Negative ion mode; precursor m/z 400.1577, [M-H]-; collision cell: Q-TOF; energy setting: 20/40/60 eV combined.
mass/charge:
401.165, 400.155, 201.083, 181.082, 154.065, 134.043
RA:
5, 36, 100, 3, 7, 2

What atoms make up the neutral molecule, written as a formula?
C23H20FN5O
Precursor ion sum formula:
C23H19FN5O-
In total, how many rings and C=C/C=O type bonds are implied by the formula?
16
Deduced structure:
Cc1ccnn1-c1cccc(NC(=O)c2nn(-c3ccccc3F)c3c2CCC3)c1
